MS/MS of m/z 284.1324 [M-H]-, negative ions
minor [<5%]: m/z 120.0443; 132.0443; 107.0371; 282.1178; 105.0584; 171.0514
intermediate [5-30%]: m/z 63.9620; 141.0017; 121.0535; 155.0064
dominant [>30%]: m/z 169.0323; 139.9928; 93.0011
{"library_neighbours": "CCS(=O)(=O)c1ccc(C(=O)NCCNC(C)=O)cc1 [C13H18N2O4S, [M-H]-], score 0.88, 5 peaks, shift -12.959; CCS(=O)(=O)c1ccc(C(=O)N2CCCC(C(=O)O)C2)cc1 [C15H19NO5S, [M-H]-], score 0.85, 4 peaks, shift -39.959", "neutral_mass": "285.1399", "formula": "C14H23NO3S", "fragments": "169.0323 C8H9O2S-, 155.0064 C6H5NO2S-, 141.0017 C6H5O2S-, 139.9928 C6H4O2S-, 132.0443 C8H6NO-, 93.0011 C2H5O2S-, 63.9620 O2S-", "smiles": "CCS(=O)(=O)c1ccc(NCC(O)C(C)(C)C)cc1", "instrument": "Bruker timsTOF Pro 2", "collision_energy": "40 eV", "ccs": "172.4"}
